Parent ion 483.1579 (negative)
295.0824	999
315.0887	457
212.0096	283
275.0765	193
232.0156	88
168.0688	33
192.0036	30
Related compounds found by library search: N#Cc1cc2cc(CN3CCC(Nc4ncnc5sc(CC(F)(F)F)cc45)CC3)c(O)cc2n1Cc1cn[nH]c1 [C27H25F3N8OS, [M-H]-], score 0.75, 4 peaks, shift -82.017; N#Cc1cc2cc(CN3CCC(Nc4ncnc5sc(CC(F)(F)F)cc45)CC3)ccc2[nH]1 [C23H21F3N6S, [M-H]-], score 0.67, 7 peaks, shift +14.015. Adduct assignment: [M-H]-. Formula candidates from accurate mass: C18H30F5O7P (+0.5 ppm), C15H34FN2O10PS (-0.8 ppm), C24H23F3N6S (-1.1 ppm), C18H22F2N8O6 (+4.4 ppm), C16H36ClF2N4O2PS2 (-4.6 ppm); 186 CHNOPSFCl formulas within 5 ppm. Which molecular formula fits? C24H23F3N6S. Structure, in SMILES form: Cc1c(CN2CCC(Nc3ncnc4sc(CC(F)(F)F)cc34)CC2)ccc2[nH]c(C#N)cc12. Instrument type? Orbitrap ID-X. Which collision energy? 60% (normalized).
